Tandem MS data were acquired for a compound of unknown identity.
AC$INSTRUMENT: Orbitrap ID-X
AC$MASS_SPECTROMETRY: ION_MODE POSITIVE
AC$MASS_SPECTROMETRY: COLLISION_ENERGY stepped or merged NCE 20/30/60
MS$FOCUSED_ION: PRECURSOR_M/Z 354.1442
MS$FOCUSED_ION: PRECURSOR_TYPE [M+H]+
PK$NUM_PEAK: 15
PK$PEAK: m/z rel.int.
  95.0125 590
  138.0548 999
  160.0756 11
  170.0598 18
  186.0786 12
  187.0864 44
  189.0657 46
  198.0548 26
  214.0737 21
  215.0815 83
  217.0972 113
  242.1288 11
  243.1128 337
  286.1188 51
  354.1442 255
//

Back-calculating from [M+H]+, 354.1442 - 1.0073 yields a neutral mass of 353.1369 Da.
Exam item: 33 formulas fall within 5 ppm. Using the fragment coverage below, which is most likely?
C13H20N7O3P +1.1 ppm, 100%
C19H19N3O4 -1.8 ppm, 100%
C12H16FN9O3 +2.6 ppm, 100%
C12H19N9O2S -3.7 ppm, 100%
Candidate C19H19N3O4 preferred (-1.8 ppm, RDBE 12); candidates such as C13H20N7O3P achieve the same coverage only with more heteroatom kinds.
Fragment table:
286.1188 C15H16N3O3+, loss of C4H4O
243.1128 C14H15N2O2+, loss of C5H5NO2
217.0972 C12H13N2O2+, loss of C7H7NO2
215.0815 C12H11N2O2+, loss of C7H9NO2
189.0657 C10H9N2O2+, loss of C9H11NO2
138.0548 C7H8NO2+, loss of C12H12N2O2
95.0125 C5H3O2+, loss of C14H17N3O2
What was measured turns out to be CCOc1ccc(-c2ccc(=O)n(CCNC(=O)c3ccco3)n2)cc1, i.e. C19H19N3O4.
